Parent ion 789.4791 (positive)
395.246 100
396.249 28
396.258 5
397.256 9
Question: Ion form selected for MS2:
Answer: [2M+H]+
Question: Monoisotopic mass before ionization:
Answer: 394.2369
Question: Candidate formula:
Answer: C23H30N4O2
Question: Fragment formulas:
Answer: 395.246 C23H31N4O2+
Question: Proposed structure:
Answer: CC1CN(Cc2cccc(CNC(=O)c3cc(N4CCCC4)ccn3)c2)CCO1
Question: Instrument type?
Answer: Bruker timsTOF Pro 2
Question: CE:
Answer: 20 eV
